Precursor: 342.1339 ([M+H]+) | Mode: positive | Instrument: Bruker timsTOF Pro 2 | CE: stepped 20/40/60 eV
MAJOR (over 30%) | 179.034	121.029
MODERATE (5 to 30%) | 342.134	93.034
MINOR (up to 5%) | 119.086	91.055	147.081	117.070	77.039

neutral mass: 341.1263
precursor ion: C19H20NO5+
fragments: 179.034 C9H7O4+; 121.029 C7H5O2+; 119.086 C9H11+; 93.034 C6H5O+; 91.055 C7H7+
diagnostic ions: 91.055 = benzyl/tropylium
formula: C19H19NO5
rdbe: 11
groups: carboxylic acid, amide, benzene ring
smiles: Cc1cccc2c1CC(NC(=O)c1ccc(OCC(=O)O)cc1)CO2
